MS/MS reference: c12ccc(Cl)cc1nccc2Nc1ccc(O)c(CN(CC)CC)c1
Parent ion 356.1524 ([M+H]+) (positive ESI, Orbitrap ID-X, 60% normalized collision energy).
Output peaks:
| m/z (Th) | Abund | label |
| --- | --- | --- |
| 74.096 | 0.032 | C4H12N+ |
| 167.073 | 0.043 |  |
| 177.034 | 0.065 |  |
| 179.037 | 0.040 | C9H8ClN2+ |
| 188.026 | 0.066 |  |
| 201.034 | 0.041 |  |
| 202.042 | 0.073 |  |
| 219.092 | 0.118 | C15H11N2+ |
| 220.100 | 0.096 | C15H12N2+ |
| 228.058 | 0.068 |  |
| 238.042 | 0.081 | C15H9ClN+ |
| 240.045 | 0.043 |  |
| 248.095 | 0.056 |  |
| 255.068 | 0.278 | C15H12ClN2+ |
| 256.053 | 0.039 |  |
| 283.064 | 1.000 | C16H12ClN2O+ |
